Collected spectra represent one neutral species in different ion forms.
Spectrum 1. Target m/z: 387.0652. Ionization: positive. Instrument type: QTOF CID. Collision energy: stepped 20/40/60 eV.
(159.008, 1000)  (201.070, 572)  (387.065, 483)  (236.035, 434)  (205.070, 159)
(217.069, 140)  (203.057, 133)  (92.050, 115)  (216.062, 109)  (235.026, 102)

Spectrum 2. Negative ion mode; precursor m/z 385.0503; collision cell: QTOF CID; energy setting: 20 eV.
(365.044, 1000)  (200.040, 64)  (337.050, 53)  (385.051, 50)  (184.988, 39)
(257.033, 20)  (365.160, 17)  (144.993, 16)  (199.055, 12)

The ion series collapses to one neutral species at 386.0579 from 387.0652 as [M+H]+; 386.0576 from 385.0503 as [M-H]-.
What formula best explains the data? C16H16F2N2O3S2
Annotate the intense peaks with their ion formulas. from the [M-H]- precursor, 365.044 C16H14FN2O3S2-, 200.040 C8H10NO3S-, 184.988 C8H3F2OS-
Q: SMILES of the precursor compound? CN(C)S(=O)(=O)c1cccc(NC(=O)CSc2ccc(F)cc2F)c1
